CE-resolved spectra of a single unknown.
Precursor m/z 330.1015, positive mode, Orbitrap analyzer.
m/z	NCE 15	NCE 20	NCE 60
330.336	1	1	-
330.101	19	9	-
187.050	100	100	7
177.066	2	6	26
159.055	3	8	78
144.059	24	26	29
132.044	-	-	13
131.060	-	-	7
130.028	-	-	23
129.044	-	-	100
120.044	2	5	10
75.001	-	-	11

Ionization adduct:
[M+H]+
Molecular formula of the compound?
C15H15N5O2S
Canonical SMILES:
CCCc1nnc(NC(=O)Cn2cnc3ccccc3c2=O)s1
